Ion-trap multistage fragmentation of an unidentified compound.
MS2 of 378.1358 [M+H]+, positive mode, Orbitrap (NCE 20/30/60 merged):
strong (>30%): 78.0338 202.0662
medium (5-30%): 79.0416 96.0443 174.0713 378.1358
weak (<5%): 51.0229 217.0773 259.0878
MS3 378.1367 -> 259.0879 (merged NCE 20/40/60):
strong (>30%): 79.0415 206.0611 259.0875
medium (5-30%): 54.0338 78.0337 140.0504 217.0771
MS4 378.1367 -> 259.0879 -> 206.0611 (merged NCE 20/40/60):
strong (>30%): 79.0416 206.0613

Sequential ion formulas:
C20H17FN5O2+ -(C6H5N3)-> C14H12FN2O2+
MolecularFormula:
C20H16FN5O2
2D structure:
n1nc2ccccc2n1CC(=O)NCc1ccc(Oc2cccnc2)c(F)c1
